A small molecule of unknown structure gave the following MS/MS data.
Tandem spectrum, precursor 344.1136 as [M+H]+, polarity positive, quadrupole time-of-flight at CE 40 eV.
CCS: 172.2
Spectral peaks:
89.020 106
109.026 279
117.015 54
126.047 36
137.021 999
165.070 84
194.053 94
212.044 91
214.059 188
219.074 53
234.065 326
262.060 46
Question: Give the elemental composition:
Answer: C14H13F4N5O
Question: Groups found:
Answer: aniline nitrogen, pyrrolidine, trifluoromethyl, aryl fluoride
Question: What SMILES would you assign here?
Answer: Fc1cnc(N2CCC(c3nc(C4CC4)no3)(C(F)(F)F)C2)cn1
